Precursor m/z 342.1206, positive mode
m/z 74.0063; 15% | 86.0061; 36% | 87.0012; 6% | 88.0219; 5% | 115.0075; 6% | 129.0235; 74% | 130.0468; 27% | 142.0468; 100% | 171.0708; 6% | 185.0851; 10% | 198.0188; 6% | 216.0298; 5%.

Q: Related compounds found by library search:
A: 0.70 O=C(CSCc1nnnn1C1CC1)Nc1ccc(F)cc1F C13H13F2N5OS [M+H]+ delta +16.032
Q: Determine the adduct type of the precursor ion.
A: [M+H]+
Q: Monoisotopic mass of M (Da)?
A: 341.1122
Q: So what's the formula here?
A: C14H17F2N5OS
Q: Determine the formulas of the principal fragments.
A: 198.0188 C9H6F2NS+; 185.0851 C7H13N4S+; 142.0468 C7H6F2N+; 130.0468 C6H6F2N+; 129.0235 C3H5N4S+; 115.0075 C2H3N4S+; 86.0061 C3H4NS+; 74.0063 C2H4NS+
Q: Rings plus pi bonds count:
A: 8
Q: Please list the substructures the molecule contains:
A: amide; thioether; benzene ring; aryl fluoride
Q: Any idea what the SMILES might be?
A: n1nnn(CCCC)c1CSCC(=O)Nc1ccc(F)c(F)c1
Q: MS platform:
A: Bruker timsTOF Pro 2
Q: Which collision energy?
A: 40 eV
Q: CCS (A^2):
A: 182.2
